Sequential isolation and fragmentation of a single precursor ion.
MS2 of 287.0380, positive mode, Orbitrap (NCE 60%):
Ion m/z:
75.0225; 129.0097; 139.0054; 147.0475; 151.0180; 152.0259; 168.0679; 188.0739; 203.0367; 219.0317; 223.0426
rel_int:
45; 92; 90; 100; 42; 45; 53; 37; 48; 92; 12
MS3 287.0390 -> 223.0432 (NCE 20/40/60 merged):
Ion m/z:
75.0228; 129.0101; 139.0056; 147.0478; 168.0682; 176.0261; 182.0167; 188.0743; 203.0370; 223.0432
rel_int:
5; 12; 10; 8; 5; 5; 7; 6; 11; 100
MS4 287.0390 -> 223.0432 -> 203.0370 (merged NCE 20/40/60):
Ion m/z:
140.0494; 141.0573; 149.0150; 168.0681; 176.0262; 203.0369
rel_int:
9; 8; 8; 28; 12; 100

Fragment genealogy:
C12H10ClF2N2O2+ -(CHFO2)-> C11H9ClFN2+ -(FH)-> C11H8ClN2+
Question: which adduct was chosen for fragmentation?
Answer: [M+H]+
Question: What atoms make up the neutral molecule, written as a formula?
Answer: C12H9ClF2N2O2
Question: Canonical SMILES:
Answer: Cc1nn(-c2cccc(Cl)c2)c(C(F)F)c1C(=O)O
